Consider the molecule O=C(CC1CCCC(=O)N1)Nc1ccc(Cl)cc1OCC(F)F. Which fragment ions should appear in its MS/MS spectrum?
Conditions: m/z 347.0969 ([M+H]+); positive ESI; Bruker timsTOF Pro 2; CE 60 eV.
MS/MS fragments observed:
# S [> 30 %]
98.060 [C5H8NO+]
# M [5–30 %]
70.065 [C4H8N+] 143.014
# W [≤ 5 %]
90.035 114.011 126.011 [C6H5ClN+] 142.005 [C6H5ClNO+]
